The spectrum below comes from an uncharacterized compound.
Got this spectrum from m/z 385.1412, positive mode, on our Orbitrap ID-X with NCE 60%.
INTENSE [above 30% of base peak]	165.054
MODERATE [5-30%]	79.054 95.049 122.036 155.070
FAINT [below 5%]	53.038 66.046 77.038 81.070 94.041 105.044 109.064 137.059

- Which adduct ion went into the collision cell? [M+H]+
- Empirical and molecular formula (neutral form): C17H24N2O6S
- 2D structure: COc1ccc(C(=O)NCCC(=O)NC(CCSC)C(=O)O)cc1OC
